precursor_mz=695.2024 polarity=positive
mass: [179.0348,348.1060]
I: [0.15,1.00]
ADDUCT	[2M+H]+
FORMULA	C15H16F3NO5
RDBE	7
SMILES	O=C(O)COc1ccc(C(=O)N2CCOCC2CC(F)(F)F)cc1
INSTRUMENT	Bruker timsTOF Pro 2
COLLISION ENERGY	40 eV
CCS	240.5
